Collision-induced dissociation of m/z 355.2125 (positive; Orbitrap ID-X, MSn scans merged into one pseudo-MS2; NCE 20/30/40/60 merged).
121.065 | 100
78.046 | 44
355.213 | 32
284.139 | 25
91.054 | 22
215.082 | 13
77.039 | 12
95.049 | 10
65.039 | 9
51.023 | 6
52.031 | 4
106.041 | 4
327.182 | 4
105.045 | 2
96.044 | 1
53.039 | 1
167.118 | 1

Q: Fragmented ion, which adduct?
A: [M+H]+
Q: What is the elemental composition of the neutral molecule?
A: C20H26N4O2
Q: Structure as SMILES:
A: COc1ccc(Cn2cc(C(=O)N3CCC(N4CCCC4)C3)cn2)cc1
